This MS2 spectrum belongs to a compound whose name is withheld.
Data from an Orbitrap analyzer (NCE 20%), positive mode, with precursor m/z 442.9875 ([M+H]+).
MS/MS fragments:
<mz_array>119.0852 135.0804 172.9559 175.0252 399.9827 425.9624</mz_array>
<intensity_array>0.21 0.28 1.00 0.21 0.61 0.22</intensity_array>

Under [M+H]+, neutral M equals 442.9875 - 1.0073 = 441.9802 Da.
Formula: C17H12Cl2N2O6S, +2.1 ppm, RDBE 12 (one of 174 candidates at 5 ppm).
Assign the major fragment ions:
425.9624 C17H10Cl2NO6S+, loss of ammonia (H3N)
399.9827 C16H12Cl2NO5S+, loss of isocyanic acid (CHNO)
172.9559 C7H3Cl2O+, loss of C10H10N2O5S
The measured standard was Lirimilast (C17H12Cl2N2O6S), SMILES CS(=O)(=O)Oc1ccc2c(NC(N)=O)c(C(=O)c3ccc(Cl)cc3Cl)oc2c1.
